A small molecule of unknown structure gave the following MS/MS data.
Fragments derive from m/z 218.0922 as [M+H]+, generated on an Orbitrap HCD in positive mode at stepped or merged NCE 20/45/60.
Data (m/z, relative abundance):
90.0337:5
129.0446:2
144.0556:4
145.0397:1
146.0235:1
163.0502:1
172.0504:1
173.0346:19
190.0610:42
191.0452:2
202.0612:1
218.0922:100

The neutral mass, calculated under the [M+H]+ assumption, is 218.0922 - 1.0073 = 217.0849 Da.
Searched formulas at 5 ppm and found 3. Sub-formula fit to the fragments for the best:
C11H11N3O2 -0.9 ppm, 97%
C8H15ClF3N +1.9 ppm, 0%
C6H12ClN7 +3.0 ppm, 1%
Discriminating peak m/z 144.0556: C11H11N3O2 explains as C8H6N3+; C6H12ClN7 has no candidate.
Most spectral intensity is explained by C11H11N3O2; it sits at -0.9 ppm with RDBE 8.
The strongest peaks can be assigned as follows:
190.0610 C9H8N3O2+, loss of ethylene (C2H4)
173.0346 C9H5N2O2+, loss of dimethylamine or ethylamine (C2H7N)
144.0556 C8H6N3+, loss of C3H6O2 (methyl acetate or propionic acid)
Rough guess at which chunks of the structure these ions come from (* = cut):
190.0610 *Nc1ncnc2cc(C(=O)O)ccc12
173.0346 *c1ncnc2cc(C(=O)O)ccc12
144.0556 *Nc1ncnc2cc(*)ccc12
Annotation: CCNc1ncnc2cc(C(=O)O)ccc12, C11H11N3O2
